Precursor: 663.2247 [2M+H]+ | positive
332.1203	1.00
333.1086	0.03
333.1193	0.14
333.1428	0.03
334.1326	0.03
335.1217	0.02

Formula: C15H17N5O2S
Instrument: Bruker timsTOF Pro 2
Collision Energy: 40 eV
Ccs: 248.1
